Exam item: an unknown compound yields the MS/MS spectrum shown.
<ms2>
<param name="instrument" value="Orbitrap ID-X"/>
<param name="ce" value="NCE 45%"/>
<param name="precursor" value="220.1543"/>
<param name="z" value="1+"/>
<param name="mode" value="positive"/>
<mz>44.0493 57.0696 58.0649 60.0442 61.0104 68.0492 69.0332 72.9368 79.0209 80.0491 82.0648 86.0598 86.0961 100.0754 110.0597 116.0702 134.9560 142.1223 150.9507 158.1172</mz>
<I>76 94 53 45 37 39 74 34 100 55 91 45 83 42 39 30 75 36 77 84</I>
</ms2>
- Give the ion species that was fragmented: [M+H]+
- what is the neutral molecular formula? C10H21NO4
- Structure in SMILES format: CCCCN1CC(O)C(O)C(O)C1CO
- What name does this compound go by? Miglustat
